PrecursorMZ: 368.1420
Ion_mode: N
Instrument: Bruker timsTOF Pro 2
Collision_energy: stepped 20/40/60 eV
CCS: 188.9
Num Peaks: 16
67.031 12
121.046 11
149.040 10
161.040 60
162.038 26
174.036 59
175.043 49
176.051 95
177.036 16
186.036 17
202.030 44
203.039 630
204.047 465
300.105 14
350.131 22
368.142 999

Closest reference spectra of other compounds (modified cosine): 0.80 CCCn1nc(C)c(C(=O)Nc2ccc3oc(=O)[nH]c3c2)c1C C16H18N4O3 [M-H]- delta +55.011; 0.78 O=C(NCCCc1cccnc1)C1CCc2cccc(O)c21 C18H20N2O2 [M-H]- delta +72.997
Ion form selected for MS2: [M-H]-
Composition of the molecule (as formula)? C20H20FN3O3
Report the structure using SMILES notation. O=C(NC1CC(Cn2ccnc2)CC1O)c1cc(F)ccc1-c1ccoc1
Any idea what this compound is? rac-5-fluoro-2-(furan-3-yl)-N-[(1R,2R)-2-hydroxy-4-[(1H-imidazol-1-yl)methyl]cyclopentyl]benzamide
